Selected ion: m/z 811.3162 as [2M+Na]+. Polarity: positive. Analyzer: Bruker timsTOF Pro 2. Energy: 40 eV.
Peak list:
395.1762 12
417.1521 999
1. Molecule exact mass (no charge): 394.1617
2. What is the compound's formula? C19H21F3N4O2
